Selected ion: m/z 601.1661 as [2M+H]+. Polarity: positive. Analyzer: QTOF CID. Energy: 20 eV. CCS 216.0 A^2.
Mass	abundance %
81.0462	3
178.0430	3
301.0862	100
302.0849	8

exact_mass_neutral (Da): 300.0793
Top-ranked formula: C13H12N6OS
What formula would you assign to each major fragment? 301.0862 C13H13N6OS+; 178.0430 C8H8N3S+
Canonical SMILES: O=C(NCc1ncc[nH]1)Nc1nc(-c2cccnc2)cs1
